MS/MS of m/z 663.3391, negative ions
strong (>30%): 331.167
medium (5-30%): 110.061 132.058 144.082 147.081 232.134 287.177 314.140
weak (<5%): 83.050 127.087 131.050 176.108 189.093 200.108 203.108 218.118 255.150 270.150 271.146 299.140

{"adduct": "[2M-H]-", "neutral_mass": "332.1736", "formula": "C18H24N2O4", "rdbe": "8", "groups": "carboxylic acid; amide; methoxy; secondary amine; benzene ring; piperidine", "smiles": "COc1cccc2c1CCN(C(=O)C1CCC(C(=O)O)NC1)CC2", "instrument": "Bruker timsTOF Pro 2", "collision_energy": "60 eV", "ccs": "255.4"}
